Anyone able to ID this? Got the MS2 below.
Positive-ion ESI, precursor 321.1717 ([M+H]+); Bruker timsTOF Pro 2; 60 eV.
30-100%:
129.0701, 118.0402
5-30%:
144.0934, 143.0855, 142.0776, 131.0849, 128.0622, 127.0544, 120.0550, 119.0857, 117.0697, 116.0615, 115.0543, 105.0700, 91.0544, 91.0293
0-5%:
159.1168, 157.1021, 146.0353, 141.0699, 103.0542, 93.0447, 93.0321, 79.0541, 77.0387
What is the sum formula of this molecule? C19H20N4O
Chemical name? 2-(3,5-dimethylphenyl)-1-{imidazo[1,2-a]pyrazine-8-carbonyl}pyrrolidine
Annotated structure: Cc1cc(C)cc(C2CCCN2C(=O)c2nccn3ccnc23)c1
